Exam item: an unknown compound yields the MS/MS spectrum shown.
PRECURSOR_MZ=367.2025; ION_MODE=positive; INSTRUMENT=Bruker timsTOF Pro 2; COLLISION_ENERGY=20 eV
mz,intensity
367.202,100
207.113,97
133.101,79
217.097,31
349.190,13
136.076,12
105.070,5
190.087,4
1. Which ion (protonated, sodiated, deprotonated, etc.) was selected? [M+H]+
2. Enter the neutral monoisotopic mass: 366.1943
3. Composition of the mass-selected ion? C22H27N2O3+
4. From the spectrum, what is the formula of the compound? C22H26N2O3
5. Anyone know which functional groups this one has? amide; lactam; methoxy; benzene ring
6. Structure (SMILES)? COc1ccccc1N1CCC(NC(=O)C(C)(C)c2ccccc2C)C1=O
